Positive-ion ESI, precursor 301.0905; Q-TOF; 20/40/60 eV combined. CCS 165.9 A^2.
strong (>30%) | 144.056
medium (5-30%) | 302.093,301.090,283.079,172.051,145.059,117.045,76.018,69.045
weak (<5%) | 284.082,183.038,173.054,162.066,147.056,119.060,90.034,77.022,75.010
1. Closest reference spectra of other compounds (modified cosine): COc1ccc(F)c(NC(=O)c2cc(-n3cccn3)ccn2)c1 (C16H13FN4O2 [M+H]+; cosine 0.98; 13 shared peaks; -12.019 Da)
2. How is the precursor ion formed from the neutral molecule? [M+H]+
3. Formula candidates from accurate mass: C14H17FO4S (+0.2 ppm), C15H10F2N4O (+3.2 ppm), C11H18F2O5S (-3.6 ppm); 49 CHNOPSFCl formulas within 10 ppm
4. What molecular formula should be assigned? C15H10F2N4O
5. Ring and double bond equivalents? 12
6. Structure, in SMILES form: O=C(Nc1ccc(F)cc1F)c1cc(-n2cccn2)ccn1
